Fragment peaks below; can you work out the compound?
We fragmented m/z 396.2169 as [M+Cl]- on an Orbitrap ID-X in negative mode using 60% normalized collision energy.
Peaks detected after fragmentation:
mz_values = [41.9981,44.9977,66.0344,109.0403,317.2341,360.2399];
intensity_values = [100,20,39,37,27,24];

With [M+Cl]- as the ion type, we get M = 396.2169 - 34.9694 = 361.2475.
A 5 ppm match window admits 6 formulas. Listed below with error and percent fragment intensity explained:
C19H39NOS2 +0.5 ppm, 61%
C19H31N5O2 -0.8 ppm, 100%
C14H32ClN9 +1.6 ppm, 25%
C18H35NO6 +2.9 ppm, 69%
C16H32FN5O3 -3.9 ppm, 85%
C19H31N5O2 accounts for the largest share of fragment intensity and is selected (-0.8 ppm, RDBE 7).
Here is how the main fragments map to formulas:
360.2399 C19H30N5O2-, loss of hydrogen chloride (ClH)
317.2341 C18H29N4O-, loss of CH2ClNO
109.0403 C5H5N2O-, loss of C14H26ClN3O
66.0344 C4H4N-, loss of C15H27ClN4O2
41.9981 CNO-, loss of C18H31ClN4O; cyanate
Candidate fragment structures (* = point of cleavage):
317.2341 *c1ccc(C(=O)NCCC2CCN(C3CCN(C)CC3)CC2)[nH]1
109.0403 *c1ccc(C(N)=O)[nH]1
66.0344 *c1ccc(*)[nH]1
What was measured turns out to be c1(C(=O)NCCC2CCN(C3CCN(C)CC3)CC2)ccc(C(N)=O)[nH]1, i.e. C19H31N5O2.
